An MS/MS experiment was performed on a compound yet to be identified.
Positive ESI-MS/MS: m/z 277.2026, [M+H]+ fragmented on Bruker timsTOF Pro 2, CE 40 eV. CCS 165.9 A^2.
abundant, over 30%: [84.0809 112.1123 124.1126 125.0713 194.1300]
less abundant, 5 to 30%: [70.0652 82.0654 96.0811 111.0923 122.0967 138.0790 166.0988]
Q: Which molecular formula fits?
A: C15H24N4O
Q: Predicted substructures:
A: phenol; secondary amine; tertiary amine; pyrrolidine; pyrimidine
Q: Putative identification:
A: 2-({cyclopropyl[(pyrrolidin-2-yl)methyl]amino}methyl)-6-ethylpyrimidin-4-ol
Q: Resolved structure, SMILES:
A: n1c(O)cc(CC)nc1CN(CC1CCCN1)C1CC1
